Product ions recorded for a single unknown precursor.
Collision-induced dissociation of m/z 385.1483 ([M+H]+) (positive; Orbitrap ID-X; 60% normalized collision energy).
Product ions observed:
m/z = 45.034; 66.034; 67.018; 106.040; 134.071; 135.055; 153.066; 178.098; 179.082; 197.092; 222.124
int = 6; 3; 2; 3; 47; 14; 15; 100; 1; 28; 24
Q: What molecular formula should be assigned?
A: C17H19F3N4O3
Q: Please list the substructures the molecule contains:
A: amide; pyridine; pyrazole; trifluoromethyl
Q: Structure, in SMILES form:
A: CC1Cc2c(C(=O)NCCOc3ncccc3C(F)(F)F)n[nH]c2C(C)O1
